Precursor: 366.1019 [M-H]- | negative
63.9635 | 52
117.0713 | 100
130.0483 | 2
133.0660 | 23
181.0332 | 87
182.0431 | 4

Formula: C17H21NO6S
Precursor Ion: C17H20NO6S-
Fragments: 181.0332 C9H9O2S-; 117.0713 C9H9-; 63.9635 O2S-
Smiles: O=C(O)C1CN(C(=O)CCS(=O)(=O)c2ccc3c(c2)CCC3)CCO1
Name: 4-[3-(2,3-dihydro-1H-indene-5-sulfonyl)propanoyl]morpholine-2-carboxylic acid
Instrument: Bruker timsTOF Pro 2
Collision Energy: 60 eV
Ccs: 178.7
